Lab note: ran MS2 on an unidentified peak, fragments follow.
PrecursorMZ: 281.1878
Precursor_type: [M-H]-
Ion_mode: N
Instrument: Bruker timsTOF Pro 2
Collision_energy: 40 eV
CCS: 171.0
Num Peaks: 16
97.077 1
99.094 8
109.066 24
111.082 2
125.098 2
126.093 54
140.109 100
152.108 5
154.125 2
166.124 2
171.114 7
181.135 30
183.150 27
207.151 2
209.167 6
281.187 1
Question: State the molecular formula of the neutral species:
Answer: C15H26N2O3
Question: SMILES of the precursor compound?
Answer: C1(CC(=O)N2CCCN(CCC(=O)O)CC2)CCCC1
